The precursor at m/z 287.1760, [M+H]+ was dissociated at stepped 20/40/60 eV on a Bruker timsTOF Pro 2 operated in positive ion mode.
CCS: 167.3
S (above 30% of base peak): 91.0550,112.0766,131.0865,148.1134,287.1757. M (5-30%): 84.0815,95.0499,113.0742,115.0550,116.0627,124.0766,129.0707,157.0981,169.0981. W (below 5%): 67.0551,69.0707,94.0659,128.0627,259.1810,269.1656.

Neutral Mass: 286.1681
Precursor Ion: C17H23N2O2+
Fragments: 148.1134 C10H14N+, 131.0865 C10H11+, 112.0766 C6H10NO+
Diagnostic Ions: 91.0550 = benzyl/tropylium
Formula: C17H22N2O2
Rdbe: 8
Groups: amide; lactam; benzene ring
Smiles: C1(Cc2ccccc2)CCN1C(=O)C1CCCCC(=O)N1
